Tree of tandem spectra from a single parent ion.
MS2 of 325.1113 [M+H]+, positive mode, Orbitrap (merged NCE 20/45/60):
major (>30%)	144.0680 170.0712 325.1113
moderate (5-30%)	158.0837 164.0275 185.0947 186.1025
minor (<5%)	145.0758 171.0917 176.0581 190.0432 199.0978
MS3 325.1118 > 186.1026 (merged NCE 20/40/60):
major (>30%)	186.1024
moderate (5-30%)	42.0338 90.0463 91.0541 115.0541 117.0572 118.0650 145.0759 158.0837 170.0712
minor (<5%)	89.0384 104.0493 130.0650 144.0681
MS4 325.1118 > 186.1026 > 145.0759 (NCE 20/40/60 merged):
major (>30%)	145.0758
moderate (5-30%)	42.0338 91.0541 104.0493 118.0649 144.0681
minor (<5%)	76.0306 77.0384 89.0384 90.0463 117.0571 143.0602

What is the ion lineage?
C17H17N4OS+ -(C6H5NOS)-> C11H12N3+ -(C2H3N)-> C9H9N2+
Formula	C17H16N4OS
Smiles	CC(=NNC(=O)Cc1cccs1)c1ccc(-n2ccnc2)cc1
